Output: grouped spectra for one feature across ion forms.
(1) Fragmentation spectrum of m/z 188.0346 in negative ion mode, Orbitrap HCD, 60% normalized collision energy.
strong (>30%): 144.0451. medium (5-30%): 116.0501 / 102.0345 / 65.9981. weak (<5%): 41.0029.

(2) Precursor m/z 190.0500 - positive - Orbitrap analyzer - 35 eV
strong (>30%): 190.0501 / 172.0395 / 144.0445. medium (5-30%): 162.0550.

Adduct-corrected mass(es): 189.0419 from 188.0346 as [M-H]-; 189.0427 from 190.0500 as [M+H]+.
{"formula": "C10H7NO3", "fragments": "from the [M-H]- precursor, 144.0451 C9H6NO-; 116.0501 C8H6N-", "np_class": "Alkaloids; Anthranilic acid alkaloids; Acridone alkaloids", "name": "kynurenic acid", "smiles": "O=C(O)c1cc(=O)c2ccccc2[nH]1"}
